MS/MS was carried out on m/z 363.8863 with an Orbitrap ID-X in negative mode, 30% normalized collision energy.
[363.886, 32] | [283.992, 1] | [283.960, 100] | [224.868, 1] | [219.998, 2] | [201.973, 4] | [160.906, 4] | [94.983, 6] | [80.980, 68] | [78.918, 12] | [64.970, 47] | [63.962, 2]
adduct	[M-H]-
neutral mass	364.8947
formula	C11H9BrClNO2S2
fragments	283.960 C11H7ClNO2S2-; 160.906 C4H2BrS-; 80.980 C4HS-; 78.918 Br-; 64.970 HO2S-
smiles	c1(Cl)ccc(CNS(=O)(=O)c2ccc(Br)s2)cc1
